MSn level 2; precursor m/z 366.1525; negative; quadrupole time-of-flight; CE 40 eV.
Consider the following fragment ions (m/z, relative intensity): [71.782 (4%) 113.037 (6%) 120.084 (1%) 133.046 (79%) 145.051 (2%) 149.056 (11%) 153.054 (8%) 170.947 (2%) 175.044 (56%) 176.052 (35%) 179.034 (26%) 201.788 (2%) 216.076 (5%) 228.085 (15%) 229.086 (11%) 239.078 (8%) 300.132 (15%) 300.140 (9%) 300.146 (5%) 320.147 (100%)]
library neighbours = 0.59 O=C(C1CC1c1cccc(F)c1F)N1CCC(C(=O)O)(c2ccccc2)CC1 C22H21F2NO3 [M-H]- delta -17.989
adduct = [M+HCOO]-
formula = C18H21F2NO2
groups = amide, benzene ring, aryl fluoride
smiles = CC1(C)C(NC(=O)C2CC2c2cccc(F)c2F)C2CCOC21
name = 2-(2,3-difluorophenyl)-N-{7,7-dimethyl-2-oxabicyclo[3.2.0]heptan-6-yl}cyclopropane-1-carboxamide
